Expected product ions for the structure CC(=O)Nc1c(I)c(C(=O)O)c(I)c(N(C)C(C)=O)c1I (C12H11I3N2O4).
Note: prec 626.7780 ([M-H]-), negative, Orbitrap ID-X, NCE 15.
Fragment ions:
126.905 100 I-
454.874 11 C11H9I2N2O2-
540.777 7 C9H8I3N2O-
412.863 5
